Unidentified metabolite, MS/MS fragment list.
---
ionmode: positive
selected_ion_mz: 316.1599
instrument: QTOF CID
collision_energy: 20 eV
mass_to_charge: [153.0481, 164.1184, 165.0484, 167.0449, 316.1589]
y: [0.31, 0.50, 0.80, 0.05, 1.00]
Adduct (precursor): [M+H]+
m/z 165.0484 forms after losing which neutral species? C8H13N3
So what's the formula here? C16H21N5S
How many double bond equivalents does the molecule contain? 9
Notes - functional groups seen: secondary amine, imidazole, thiazole
Elucidated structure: Cc1cn2c(CNCC3CCc4nccn4C3)c(C)nc2s1
